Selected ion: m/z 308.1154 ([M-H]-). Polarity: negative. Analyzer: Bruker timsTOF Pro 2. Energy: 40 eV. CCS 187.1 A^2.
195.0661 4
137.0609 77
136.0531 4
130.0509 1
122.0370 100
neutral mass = 309.1212
formula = C15H19NO6
rdbe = 7
smiles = COc1cc(C)ccc1OCC(=O)N1CCOCC1C(=O)O
